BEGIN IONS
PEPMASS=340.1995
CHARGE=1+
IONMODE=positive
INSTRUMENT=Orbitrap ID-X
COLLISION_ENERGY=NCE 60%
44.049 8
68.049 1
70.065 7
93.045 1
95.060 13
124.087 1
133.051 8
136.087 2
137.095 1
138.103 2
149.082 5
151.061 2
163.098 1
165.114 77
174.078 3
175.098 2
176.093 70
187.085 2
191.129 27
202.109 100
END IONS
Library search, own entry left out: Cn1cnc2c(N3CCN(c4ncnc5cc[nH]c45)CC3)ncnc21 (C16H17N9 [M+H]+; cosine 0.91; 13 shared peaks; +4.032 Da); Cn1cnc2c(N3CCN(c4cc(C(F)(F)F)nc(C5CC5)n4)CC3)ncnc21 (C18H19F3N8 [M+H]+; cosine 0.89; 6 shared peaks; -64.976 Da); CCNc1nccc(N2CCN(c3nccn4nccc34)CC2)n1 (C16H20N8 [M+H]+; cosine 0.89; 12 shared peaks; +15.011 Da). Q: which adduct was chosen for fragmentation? [M+H]+. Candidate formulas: C16H21N9 (+0.7 ppm), C8H22F5N9 (+1.2 ppm), C13H22FN9O (-2.7 ppm), C15H31ClFN3S (+3.2 ppm); 12 CHNOPSFCl formulas within 5 ppm. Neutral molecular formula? C16H21N9. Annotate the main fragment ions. 202.109 C10H12N5+, 191.129 C10H15N4+, 176.093 C8H10N5+, 165.114 C8H13N4+, 44.049 C2H6N+. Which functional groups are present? piperazine, pyrazole, pyrimidine. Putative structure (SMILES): CN(C)c1cc(N2CCN(c3ncnc4c3cnn4C)CC2)ncn1.
